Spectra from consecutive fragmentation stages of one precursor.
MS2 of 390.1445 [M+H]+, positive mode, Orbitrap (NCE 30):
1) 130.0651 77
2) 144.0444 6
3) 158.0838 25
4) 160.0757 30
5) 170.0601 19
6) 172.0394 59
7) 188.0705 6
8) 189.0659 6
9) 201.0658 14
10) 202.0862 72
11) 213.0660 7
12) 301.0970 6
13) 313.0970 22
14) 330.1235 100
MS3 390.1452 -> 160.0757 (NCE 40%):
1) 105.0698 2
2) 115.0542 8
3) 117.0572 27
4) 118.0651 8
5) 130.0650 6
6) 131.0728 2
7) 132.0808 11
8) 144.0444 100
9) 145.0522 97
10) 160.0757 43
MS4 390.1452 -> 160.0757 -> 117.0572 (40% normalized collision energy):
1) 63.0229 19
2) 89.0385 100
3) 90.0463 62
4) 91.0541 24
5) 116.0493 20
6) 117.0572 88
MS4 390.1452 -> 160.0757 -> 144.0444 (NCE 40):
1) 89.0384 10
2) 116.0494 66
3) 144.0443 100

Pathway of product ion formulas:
C22H20N3O4+ -(C12H10N2O3)-> C10H10NO+ -(C2H3O)-> C8H7N+
C22H20N3O4+ -(C12H10N2O3)-> C10H10NO+ -(CH4)-> C9H6NO+
1. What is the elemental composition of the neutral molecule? C22H19N3O4
2. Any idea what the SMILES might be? c1(C(=O)NC(Cc2c[nH]c3ccccc23)C(=O)OC)cc(=O)[nH]c2ccccc12
